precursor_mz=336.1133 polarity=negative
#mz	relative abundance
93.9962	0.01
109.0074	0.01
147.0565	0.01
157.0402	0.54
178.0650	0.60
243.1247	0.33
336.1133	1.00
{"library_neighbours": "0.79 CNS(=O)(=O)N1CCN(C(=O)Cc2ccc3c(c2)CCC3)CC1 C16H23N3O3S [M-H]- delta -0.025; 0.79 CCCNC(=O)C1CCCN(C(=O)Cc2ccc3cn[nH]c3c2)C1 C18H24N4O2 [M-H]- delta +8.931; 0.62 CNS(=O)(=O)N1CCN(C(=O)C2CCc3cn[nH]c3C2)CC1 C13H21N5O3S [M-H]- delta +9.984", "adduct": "[M-H]-", "formula": "C14H19N5O3S", "rdbe": "8", "smiles": "CNS(=O)(=O)N1CCN(C(=O)Cc2c[nH]c3ncccc23)CC1", "instrument": "Orbitrap ID-X", "collision_energy": "NCE 20"}
